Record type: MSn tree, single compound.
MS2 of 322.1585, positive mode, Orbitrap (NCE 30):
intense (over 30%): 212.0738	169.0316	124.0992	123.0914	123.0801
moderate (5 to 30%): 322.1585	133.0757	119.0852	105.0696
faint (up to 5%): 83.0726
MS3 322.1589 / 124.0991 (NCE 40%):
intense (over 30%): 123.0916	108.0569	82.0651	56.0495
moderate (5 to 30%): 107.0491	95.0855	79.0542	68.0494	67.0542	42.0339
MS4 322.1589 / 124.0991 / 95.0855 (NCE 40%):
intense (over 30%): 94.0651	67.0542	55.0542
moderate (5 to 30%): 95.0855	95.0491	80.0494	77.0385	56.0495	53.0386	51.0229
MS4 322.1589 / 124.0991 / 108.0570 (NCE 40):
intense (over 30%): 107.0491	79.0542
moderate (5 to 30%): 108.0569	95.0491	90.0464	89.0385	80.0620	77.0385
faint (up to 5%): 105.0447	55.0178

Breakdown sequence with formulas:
C16H24N3O2S+, minus C9H12NO2S gives C7H12N2+, minus HN2 gives C7H11+
adduct	[M+H]+
formula	C16H23N3O2S
smiles	Cc1ccc(C)c(S(=O)(=O)N(C)Cc2c(C)nn(C)c2C)c1
